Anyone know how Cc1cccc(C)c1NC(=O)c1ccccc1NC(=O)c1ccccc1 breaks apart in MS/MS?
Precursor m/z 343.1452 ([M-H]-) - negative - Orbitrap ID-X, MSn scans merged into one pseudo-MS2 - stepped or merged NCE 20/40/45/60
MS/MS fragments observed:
major: 120.0817,196.0767,343.1449
moderate: 194.0610,224.1078
minor: 41.9983,92.0503,118.0297,121.0292,166.0662,206.0974,247.0876
